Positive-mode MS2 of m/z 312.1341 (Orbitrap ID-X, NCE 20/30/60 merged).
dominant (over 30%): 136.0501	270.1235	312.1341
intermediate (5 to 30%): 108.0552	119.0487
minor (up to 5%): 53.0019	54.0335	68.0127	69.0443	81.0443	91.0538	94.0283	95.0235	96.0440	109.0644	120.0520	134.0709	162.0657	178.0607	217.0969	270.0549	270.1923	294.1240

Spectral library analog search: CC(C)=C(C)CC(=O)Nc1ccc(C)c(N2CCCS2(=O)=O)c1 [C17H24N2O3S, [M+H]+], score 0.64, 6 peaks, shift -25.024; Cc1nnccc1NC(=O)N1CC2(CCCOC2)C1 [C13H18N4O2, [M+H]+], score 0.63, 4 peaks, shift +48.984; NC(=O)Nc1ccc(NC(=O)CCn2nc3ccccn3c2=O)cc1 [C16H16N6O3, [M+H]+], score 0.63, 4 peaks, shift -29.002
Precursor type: [M+H]+
Formula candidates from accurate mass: C17H17N3O3 (-0.5 ppm), C12H18ClN7O (+2.2 ppm), C10H23ClN5O2P (-3.1 ppm), C12H20F3N3OS (-3.5 ppm), C11H23Cl2N5O (-3.7 ppm); 18 CHNOPSFCl formulas within 5 ppm
Q: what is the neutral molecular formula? C17H17N3O3
Resolved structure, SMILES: COc1ccc(C2CC(=O)c3cnc(NC(C)=O)nc3C2)cc1
Can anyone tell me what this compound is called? N-[7-(4-methoxyphenyl)-5-oxo-7,8-dihydro-6H-quinazolin-2-yl]acetamide
